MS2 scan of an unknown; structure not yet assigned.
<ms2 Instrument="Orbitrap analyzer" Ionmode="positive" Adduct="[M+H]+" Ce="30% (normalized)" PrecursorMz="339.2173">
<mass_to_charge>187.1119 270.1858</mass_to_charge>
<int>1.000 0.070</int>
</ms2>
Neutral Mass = 338.2107
Precursor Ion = C20H27N4O+
Fragments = 270.1858 C18H24NO+; 187.1119 C13H15O+
Formula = C20H26N4O
Rdbe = 10
Groups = amide, benzene ring, piperidine
Smiles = O=C(c1ccc(C2CCCCC2)cc1)N1CCCC(n2ccnn2)C1
